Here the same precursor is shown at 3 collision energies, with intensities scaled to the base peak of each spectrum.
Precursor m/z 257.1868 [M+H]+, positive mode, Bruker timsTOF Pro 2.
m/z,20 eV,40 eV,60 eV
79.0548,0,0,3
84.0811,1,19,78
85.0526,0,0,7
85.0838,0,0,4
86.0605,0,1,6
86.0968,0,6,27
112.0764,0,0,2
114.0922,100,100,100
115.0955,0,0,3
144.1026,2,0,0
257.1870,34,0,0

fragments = 114.0922 C6H12NO+, 86.0968 C5H12N+, 84.0811 C5H10N+
formula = C13H24N2O3
name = 4-ethyl-N-{[1-(2-hydroxyethyl)cyclopropyl]methyl}morpholine-3-carboxamide
smiles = N1(CC)CCOCC1C(=O)NCC1(CCO)CC1
